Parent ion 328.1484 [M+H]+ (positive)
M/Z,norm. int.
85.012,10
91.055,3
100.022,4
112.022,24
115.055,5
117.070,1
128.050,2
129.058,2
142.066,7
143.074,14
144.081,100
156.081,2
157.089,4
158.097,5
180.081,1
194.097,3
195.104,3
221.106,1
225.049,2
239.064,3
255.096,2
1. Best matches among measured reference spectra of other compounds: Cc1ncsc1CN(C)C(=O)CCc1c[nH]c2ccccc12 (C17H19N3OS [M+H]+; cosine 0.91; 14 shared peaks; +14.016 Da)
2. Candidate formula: C18H21N3OS
3. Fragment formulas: 144.081 C10H10N+, 143.074 C10H9N+, 112.022 C5H6NS+
4. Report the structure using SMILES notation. c1ccc(C)c2[nH]cc(CCC(=O)N(C)Cc3scnc3C)c12
5. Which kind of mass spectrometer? Bruker timsTOF Pro 2
6. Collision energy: 60 eV
7. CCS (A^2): 166.0
